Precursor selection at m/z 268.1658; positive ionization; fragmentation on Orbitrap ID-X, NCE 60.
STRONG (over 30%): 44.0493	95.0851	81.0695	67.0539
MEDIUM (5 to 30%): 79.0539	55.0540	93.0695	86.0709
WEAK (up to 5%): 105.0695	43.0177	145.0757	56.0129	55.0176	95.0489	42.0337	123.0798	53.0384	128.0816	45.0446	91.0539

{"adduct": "[M+H]+", "formula": "C13H21N3O3", "smiles": "Cc1nc(CN(C)C(=O)CC2CCCCC2O)no1"}
